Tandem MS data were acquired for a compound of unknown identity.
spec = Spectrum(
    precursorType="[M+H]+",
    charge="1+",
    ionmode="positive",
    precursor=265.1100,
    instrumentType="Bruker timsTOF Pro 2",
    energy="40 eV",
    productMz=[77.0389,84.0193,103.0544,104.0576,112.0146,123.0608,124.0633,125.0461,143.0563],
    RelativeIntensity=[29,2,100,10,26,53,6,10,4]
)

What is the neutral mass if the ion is [M+H]+? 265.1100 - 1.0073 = 264.1027 Da.
20 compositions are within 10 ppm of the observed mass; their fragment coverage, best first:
C12H13FN4O2 +1.8 ppm, 100%
C12H16N4OS -6.7 ppm, 83%
C7H16F4N4S -1.7 ppm, 81%
The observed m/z 112.0146 matches C3H2N3O2+, which is contained in C12H13FN4O2 and absent from C12H16N4OS.
Fragment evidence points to C12H13FN4O2; deviation +1.8 ppm, 8 rings plus double bonds.
So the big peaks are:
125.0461 C4H5N4O+, loss of C8H9FO
123.0608 C8H8F+, loss of C4H6N4O2
112.0146 C3H2N3O2+, loss of C9H12FN
103.0544 C8H7+, loss of C4H7FN4O2
77.0389 C6H5+, loss of C6H9FN4O2; phenyl
Which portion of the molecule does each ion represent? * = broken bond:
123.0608 *CCc1ccccc1F
112.0146 *C(=O)c1nc(=O)[nH][nH]1
103.0544 *CCc1ccccc1*
77.0389 *c1ccccc1*
Match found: C12H13FN4O2 / c1cccc(CCN(C)C(=O)c2nc(=O)[nH][nH]2)c1F
